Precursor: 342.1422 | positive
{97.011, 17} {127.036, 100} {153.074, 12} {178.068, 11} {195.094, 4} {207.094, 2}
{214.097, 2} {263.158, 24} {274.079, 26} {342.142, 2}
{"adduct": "[M+H]+", "candidate_formulas": "C19H17F2N3O (+2.8 ppm), C15H24N3O2PS (+6.6 ppm), C12H14F3N9 (+7.3 ppm), C8H19F4N5O5 (+7.9 ppm); 54 CHNOPSFCl formulas within 10 ppm", "formula": "C19H17F2N3O", "smiles": "N#Cc1ccc(C(=O)N(Cc2cc(F)ccc2F)C2CCCC2)nc1", "instrument": "Bruker timsTOF Pro 2", "collision_energy": "20 eV", "ccs": "176.5"}
